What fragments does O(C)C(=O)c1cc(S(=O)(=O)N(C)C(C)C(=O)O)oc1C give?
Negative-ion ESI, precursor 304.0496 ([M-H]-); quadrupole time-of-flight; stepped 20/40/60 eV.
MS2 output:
65.003 / 2 C4HO- | 81.034 / 3 C5H5O- | 94.029 / 6 | 139.039 / 100 C7H7O3- | 203.002 / 56 C7H7O5S- | 232.028 / 69 C8H10NO5S- | 304.049 / 13 C11H14NO7S-
